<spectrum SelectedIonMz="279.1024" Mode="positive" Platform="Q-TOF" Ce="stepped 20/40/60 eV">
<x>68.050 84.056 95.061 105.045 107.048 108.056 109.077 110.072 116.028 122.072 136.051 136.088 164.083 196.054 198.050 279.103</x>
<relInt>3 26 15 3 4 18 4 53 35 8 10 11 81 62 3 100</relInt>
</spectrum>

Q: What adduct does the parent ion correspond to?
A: [M+H]+
Q: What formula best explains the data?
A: C11H14N6OS
Q: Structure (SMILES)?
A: Cn1cc(N2CCC(Sc3ncnn3C)C2=O)cn1
